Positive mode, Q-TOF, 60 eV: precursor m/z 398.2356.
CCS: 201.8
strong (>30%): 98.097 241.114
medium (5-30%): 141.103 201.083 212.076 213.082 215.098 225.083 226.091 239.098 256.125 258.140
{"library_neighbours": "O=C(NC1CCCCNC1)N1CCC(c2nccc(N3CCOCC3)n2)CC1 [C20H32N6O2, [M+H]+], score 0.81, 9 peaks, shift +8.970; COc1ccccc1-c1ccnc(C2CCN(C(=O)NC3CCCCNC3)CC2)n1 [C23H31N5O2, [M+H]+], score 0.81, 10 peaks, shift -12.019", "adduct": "[M+H]+", "formula": "C22H28FN5O", "precursor_ion": "C22H29FN5O+", "rdbe": "11", "groups": "secondary amine, urea, benzene ring, piperidine, pyrimidine, aryl fluoride", "name": "N-(azepan-3-yl)-4-[4-(4-fluorophenyl)pyrimidin-2-yl]piperidine-1-carboxamide", "smiles": "C1CCCC(NC(=O)N2CCC(c3nccc(-c4ccc(F)cc4)n3)CC2)CN1"}
